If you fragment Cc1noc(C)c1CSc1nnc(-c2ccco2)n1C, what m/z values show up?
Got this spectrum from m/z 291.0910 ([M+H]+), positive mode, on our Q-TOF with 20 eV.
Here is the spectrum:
picco 182.039 int. 100, picco 110.060 int. 11, picco 184.036 int. 6, picco 291.091 int. 3.
CCS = 163.5
